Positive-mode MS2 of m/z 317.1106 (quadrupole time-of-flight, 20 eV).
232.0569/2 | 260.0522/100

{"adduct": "[M+H]+", "candidate_formulas": "C18H18FO2P (+1.5 ppm), C16H19ClF2O2 (-2.7 ppm), C11H22ClFN2O3S (+3.0 ppm), C17H14F2N2O2 (+3.1 ppm); 60 CHNOPSFCl formulas within 10 ppm", "formula": "C17H14F2N2O2", "precursor_ion": "C17H15F2N2O2+", "rdbe": "11", "smiles": "O=C(Nc1cccc(C(=O)NC2CC2)c1)c1cc(F)cc(F)c1"}
